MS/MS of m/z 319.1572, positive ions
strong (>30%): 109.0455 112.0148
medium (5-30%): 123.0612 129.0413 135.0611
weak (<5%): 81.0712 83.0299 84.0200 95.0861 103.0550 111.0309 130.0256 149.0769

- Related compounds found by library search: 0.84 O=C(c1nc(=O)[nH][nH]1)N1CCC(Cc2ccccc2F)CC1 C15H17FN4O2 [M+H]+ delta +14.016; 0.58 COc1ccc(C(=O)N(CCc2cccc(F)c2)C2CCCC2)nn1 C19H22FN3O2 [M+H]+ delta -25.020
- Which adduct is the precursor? [M+H]+
- Which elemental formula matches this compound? C16H19FN4O2
- functional_groups: amide, benzene ring, aryl fluoride
- Translate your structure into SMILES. O=C(NCC1(c2cccc(F)c2)CCCCC1)c1nc(=O)[nH][nH]1
- MS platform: Bruker timsTOF Pro 2
- Collision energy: 40 eV
- Collision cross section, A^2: 175.7
